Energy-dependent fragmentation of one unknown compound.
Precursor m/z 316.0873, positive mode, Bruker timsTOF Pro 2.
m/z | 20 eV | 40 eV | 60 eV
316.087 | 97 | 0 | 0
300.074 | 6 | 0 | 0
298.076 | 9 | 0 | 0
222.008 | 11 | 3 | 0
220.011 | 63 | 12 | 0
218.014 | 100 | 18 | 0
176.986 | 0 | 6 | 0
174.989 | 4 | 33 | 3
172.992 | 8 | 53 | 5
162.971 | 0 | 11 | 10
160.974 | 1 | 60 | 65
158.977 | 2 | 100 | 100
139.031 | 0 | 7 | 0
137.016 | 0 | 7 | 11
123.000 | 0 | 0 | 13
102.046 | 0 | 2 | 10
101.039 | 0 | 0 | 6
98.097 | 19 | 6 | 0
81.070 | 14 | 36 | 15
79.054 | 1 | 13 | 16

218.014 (C9H10Cl2NO+) dominates at low energy and 158.977 (C7H5Cl2+) at high energy.
Adduct	[M+H]+
Fragments	218.014 C9H10Cl2NO+, 172.992 C8H7Cl2+, 158.977 C7H5Cl2+, 137.016 C8H6Cl+, 123.000 C7H4Cl+, 102.046 C8H6+, 98.097 C6H12N+, 81.070 C6H9+
Formula	C15H19Cl2NO2
Smiles	O=C(CCc1ccc(Cl)cc1Cl)NC1CCC(O)CC1
